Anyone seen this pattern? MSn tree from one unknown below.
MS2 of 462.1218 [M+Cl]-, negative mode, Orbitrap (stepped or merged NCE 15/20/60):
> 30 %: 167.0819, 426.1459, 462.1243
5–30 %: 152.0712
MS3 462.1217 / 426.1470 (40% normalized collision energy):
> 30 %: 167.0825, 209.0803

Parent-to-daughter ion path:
C20H21ClF4N3O3-, minus ClH gives C20H20F4N3O3-
- Elemental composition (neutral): C20H21F4N3O3
- So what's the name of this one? 3-({1-[3-fluoro-5-(trifluoromethyl)phenyl]cyclopropyl}methyl)-1-[5-(oxan-4-yl)-1,2-oxazol-3-yl]urea
- Report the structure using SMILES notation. O=C(NCC1(c2cc(F)cc(C(F)(F)F)c2)CC1)Nc1cc(C2CCOCC2)on1
